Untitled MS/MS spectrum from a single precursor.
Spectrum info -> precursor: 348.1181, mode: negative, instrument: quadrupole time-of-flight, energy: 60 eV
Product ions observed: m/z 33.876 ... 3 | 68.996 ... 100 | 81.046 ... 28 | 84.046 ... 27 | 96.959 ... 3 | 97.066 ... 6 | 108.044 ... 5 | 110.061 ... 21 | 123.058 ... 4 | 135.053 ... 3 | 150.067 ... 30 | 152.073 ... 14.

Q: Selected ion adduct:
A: [M-H]-
Q: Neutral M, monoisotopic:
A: 349.1249
Q: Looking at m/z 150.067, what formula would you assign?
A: C7H8N3O-
Q: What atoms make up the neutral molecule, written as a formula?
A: C14H18F3N3O4
Q: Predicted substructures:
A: carboxylic acid; amide; alcohol; piperidine; pyrazole; trifluoromethyl
Q: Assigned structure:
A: O=C(O)c1cnn(C)c1C(=O)N1CCC(C(C)(O)C(F)(F)F)CC1
